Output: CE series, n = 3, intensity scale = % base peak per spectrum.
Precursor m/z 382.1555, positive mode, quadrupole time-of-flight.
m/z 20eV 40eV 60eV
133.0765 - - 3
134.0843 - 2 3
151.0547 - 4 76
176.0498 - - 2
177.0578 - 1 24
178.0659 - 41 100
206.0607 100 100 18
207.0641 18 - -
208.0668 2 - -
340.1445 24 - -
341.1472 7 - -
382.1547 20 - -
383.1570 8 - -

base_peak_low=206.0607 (C14H8NO+); base_peak_high=178.0659 (C13H8N+)
adduct	[M+H]+
formula	C24H19N3O2
smiles	CC(=O)N1CCc2cc(NC(=O)c3ccccc3-c3ccccc3C#N)ccc21
